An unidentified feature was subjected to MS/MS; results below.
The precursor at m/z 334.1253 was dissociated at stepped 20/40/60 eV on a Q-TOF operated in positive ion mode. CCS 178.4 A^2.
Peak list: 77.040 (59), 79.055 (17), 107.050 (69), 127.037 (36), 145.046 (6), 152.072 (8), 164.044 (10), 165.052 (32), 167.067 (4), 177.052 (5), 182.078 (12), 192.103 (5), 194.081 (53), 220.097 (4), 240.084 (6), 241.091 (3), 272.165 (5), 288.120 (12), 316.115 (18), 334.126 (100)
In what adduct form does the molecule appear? [M+H]+. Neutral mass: 333.1176. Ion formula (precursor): C18H18F2NO3+. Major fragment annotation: 316.115 C18H16F2NO2+, 288.120 C17H16F2NO+, 194.081 C10H12NO3+, 165.052 C10H7F2+, 127.037 C7H5F2+. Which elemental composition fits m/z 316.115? C18H16F2NO2+. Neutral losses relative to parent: H2O (water) to 316.115. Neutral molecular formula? C18H17F2NO3. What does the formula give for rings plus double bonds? 10. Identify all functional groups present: amide; alcohol; benzene ring; pyrrolidine; aryl fluoride. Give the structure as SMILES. O=C(COc1ccccc1)N1CC(O)CC1c1ccc(F)c(F)c1.
